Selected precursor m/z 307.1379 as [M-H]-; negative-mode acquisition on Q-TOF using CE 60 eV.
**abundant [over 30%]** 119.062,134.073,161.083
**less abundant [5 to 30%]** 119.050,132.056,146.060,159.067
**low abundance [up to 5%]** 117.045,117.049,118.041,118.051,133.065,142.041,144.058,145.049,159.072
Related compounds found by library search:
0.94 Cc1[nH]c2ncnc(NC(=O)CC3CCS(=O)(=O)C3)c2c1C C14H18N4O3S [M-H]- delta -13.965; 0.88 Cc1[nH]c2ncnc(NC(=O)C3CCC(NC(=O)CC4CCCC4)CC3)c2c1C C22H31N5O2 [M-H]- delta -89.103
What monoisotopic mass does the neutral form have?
308.1449
Write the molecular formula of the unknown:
C15H18F2N4O
Can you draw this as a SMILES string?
c1(NC(=O)C2CCC(F)(F)CC2)ncnc2[nH]c(C)c(C)c12
Identified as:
N-{5,6-dimethyl-7H-pyrrolo[2,3-d]pyrimidin-4-yl}-4,4-difluorocyclohexane-1-carboxamide
